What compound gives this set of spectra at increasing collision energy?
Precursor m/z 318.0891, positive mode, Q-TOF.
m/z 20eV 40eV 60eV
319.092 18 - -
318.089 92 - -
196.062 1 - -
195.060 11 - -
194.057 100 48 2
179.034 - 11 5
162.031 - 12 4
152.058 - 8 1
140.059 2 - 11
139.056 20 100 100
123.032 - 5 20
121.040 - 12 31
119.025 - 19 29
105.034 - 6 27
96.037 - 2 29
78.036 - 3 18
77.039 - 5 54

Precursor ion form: [M+H]+
What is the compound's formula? C15H12FN3O4
Q: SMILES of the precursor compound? COc1ccc(COC(=O)c2ccc3n[nH]c(=O)n3c2)cc1F
Proper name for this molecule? (3-fluoro-4-methoxyphenyl)methyl 3-oxo-2H,3H-[1,2,4]triazolo[4,3-a]pyridine-6-carboxylate
